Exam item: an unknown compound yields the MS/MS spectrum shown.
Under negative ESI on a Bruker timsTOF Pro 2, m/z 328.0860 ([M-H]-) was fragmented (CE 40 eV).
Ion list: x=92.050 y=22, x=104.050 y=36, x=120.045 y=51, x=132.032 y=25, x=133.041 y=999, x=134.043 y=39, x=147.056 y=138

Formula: C17H16ClN3O2
Rdbe: 11
Groups: amide; nitrile; benzene ring; pyridine; aryl chloride
Smiles: n1(CC(=O)Nc2c(C)cc(C)cc2Cl)ccc(C)c(C#N)c1=O
